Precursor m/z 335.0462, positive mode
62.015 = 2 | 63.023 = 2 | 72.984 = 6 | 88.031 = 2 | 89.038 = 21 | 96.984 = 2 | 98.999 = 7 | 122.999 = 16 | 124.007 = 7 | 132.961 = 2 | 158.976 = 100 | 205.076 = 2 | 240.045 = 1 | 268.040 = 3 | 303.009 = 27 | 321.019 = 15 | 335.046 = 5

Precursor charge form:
[M+H]+
Monoisotopic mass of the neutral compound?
334.0388
Determine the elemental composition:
C15H12Cl2N4O
Compound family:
Indazoles
Structure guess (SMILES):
c1cc(Cn2nc(C(=O)NN)c3ccccc32)c(Cl)cc1Cl
So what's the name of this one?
Adjudin
MS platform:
Orbitrap ID-X, MSn scans merged into one pseudo-MS2
Which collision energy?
stepped or merged NCE 20/30/40/60
